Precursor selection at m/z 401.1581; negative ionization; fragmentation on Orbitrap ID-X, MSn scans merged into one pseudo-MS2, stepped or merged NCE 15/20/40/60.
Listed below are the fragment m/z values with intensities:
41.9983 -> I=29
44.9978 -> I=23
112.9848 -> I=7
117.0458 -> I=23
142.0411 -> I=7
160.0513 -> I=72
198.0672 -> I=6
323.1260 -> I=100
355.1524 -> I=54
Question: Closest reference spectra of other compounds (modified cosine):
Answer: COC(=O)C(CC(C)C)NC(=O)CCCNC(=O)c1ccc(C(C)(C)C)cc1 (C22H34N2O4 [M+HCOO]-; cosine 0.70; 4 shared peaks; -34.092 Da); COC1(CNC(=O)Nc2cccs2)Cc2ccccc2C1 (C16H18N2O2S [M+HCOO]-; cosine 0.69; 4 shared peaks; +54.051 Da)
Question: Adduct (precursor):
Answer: [M+HCOO]-
Question: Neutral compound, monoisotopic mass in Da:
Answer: 356.1597
Question: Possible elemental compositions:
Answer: C17H20N6O3 (+0.6 ppm), C10H26ClN8O2P (-1.7 ppm), C14H21FN6O4 (-2.6 ppm); 35 CHNOPSFCl formulas within 5 ppm
Question: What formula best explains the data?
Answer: C17H20N6O3
Question: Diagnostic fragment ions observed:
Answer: 41.9983 = cyanate
Question: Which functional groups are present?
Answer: amide, methoxy, pyridine, pyrrolidine, imidazole
Question: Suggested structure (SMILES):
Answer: CCn1c(C2CC(OC)CN2C(=O)c2ccc3nccn3c2)n[nH]c1=O
